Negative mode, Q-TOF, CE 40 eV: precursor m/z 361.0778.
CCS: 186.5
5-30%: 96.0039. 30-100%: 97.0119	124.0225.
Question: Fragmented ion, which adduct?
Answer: [M-H]-
Question: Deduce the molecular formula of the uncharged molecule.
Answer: C18H19ClN2O2S
Question: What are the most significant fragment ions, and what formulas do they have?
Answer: 124.0225 C6H6NS-; 96.0039 C5H4S-
Question: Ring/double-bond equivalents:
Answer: 10
Question: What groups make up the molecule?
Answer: amide, benzene ring, thiazole, aryl chloride
Question: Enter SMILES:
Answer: O=C(NC1(c2ccc(Cl)cc2)CCOCC1)c1scnc1C1CC1
Question: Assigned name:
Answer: N-[4-(4-chlorophenyl)oxan-4-yl]-4-cyclopropyl-1,3-thiazole-5-carboxamide
